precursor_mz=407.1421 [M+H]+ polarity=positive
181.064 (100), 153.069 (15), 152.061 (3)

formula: C23H22N2O3S
smiles: O=C(Nc1ccc(N2CCCCS2(=O)=O)cc1)c1ccc(-c2ccccc2)cc1
instrument: Orbitrap ID-X
collision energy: NCE 60%
